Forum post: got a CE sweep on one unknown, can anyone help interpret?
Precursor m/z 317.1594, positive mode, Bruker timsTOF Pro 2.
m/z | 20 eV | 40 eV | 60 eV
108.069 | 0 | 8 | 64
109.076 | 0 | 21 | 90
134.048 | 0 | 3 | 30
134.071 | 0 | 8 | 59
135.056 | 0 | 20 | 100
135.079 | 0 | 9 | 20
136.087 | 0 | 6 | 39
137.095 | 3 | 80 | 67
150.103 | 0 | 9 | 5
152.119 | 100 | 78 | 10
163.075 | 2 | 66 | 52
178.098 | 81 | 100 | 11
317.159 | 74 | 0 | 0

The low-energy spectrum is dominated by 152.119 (C8H14N3+), the high-energy spectrum by 135.056 (C7H7N2O+).
Precursor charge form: [M+H]+
Determine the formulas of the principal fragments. 178.098 C9H12N3O+, 152.119 C8H14N3+, 136.087 C7H10N3+, 135.056 C7H7N2O+, 134.071 C7H8N3+, 134.048 C7H6N2O+, 109.076 C6H9N2+, 108.069 C6H8N2+
Give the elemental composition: C14H19F3N4O
Identify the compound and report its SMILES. Cc1ccc(NC(=O)NCC2CC2C(F)(F)F)c(N(C)C)n1
